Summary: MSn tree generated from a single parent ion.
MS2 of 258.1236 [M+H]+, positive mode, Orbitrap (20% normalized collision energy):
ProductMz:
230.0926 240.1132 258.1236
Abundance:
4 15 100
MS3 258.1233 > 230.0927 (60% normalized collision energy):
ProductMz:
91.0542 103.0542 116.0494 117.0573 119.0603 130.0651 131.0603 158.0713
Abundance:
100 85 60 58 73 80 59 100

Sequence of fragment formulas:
C14H16N3O2+ -(C2H4)-> C12H12N3O2+
Question: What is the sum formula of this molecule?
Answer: C14H15N3O2
Question: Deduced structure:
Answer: Cn1nc(C2CC2)c2c(C(=O)O)cc(C3CC3)nc21
